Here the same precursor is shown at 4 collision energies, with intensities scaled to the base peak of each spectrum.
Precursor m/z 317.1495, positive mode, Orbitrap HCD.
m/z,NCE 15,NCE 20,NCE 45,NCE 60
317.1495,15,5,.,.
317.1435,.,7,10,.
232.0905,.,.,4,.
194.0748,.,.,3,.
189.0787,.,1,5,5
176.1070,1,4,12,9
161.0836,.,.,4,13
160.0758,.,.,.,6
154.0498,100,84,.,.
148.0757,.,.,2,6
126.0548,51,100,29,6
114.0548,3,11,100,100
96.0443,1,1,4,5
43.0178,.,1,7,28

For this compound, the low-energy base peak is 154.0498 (C7H8NO3+) and the high-energy base peak is 114.0548 (C5H8NO2+).
{"adduct": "[M+H]+", "fragments": "176.1070 C11H14NO+; 161.0836 C10H11NO+; 154.0498 C7H8NO3+; 126.0548 C6H8NO2+; 114.0548 C5H8NO2+; 43.0178 C2H3O+", "formula": "C17H20N2O4", "smiles": "c1cc2c(c(OC)c1)N(C(=O)COCc1cc(C)on1)CCC2"}
